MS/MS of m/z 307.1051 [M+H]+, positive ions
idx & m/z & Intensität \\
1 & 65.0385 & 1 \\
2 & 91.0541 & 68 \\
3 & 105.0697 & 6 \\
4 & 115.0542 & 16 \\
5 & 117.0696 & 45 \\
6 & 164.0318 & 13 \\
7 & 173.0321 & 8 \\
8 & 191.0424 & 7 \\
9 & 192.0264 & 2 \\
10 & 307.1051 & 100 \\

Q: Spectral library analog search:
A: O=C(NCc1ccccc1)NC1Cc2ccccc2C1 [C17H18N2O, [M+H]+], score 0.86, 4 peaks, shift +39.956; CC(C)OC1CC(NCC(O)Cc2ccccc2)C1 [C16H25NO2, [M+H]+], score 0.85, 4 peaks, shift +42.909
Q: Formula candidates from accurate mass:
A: C14H10N8O (+0.2 ppm), C16H13F3N2O (-0.6 ppm), C13H20ClFN2OS (+3.0 ppm); 25 CHNOPSFCl formulas within 5 ppm
Q: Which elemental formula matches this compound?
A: C16H13F3N2O
Q: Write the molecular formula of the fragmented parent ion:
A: C16H14F3N2O+
Q: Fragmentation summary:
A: 191.0424 C7H6F3N2O+; 173.0321 C7H4F3N2+; 117.0696 C9H9+; 115.0542 C9H7+; 105.0697 C8H9+; 91.0541 C7H7+
Q: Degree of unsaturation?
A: 10
Q: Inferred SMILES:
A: FC(F)(F)c1ccc(C2=NC(Cc3ccccc3)CO2)nc1
Q: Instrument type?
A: Orbitrap ID-X
Q: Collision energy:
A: stepped or merged NCE 15/20/30/60
